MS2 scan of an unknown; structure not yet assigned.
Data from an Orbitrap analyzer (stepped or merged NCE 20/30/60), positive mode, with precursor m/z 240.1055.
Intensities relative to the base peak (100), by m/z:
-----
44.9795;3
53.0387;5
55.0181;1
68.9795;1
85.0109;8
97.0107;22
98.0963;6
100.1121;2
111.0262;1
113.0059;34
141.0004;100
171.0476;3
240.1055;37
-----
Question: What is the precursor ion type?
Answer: [M+H]+
Question: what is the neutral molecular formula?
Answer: C12H17NO2S
Question: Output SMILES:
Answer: CC1CCCN(Cc2ccc(C(=O)O)s2)C1
